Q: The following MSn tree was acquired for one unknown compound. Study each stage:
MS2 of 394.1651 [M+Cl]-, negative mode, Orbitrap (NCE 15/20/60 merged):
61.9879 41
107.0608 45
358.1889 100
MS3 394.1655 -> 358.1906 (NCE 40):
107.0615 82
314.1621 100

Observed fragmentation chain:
C18H25ClN5O3- -(ClH)-> C18H24N5O3-
{"formula": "C18H25N5O3", "smiles": "Cc1noc(C2(C)CCN(C(=O)c3n[nH]c4c3CC(C)OC4C)CC2)n1"}
